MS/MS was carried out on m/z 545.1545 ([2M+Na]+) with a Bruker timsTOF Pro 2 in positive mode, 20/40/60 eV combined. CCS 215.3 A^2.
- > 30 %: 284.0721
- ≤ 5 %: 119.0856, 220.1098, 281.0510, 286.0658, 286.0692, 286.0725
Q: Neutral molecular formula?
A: C14H15NO2S
Q: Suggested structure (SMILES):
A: Cc1cc(C)cc(CS(=O)(=O)c2ccccn2)c1
